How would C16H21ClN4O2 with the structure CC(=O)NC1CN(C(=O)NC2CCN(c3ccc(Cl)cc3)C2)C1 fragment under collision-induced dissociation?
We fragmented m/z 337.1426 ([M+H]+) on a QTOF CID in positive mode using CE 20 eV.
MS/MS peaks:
115.0875;100 "C5H11N2O+"
141.0670;27 "C6H9N2O2+"
180.0586;10 "C10H11ClN+"
197.0850;26 "C10H14ClN2+"
223.0645;70 "C11H12ClN2O+"
295.1318;2 "C14H20ClN4O+"
296.1162;2
337.1429;73 "C16H22ClN4O2+"
